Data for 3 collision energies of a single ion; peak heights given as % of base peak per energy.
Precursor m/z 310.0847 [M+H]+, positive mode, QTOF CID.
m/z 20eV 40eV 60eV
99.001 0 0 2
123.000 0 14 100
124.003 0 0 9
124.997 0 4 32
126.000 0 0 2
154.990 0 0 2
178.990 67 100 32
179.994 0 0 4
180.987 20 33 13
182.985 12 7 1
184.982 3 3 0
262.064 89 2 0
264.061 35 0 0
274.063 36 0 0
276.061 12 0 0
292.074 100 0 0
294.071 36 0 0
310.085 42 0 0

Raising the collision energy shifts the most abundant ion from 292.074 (C15H15ClNO3+) to 123.000 (C7H4Cl+).
fragments	292.074 C15H15ClNO3+, 274.063 C15H13ClNO2+, 262.064 C14H13ClNO2+, 178.990 C9H4ClO2+, 123.000 C7H4Cl+
formula	C15H16ClNO4
smiles	C1(O)(CO)CCCN(C(=O)c2oc3ccccc3c2Cl)C1
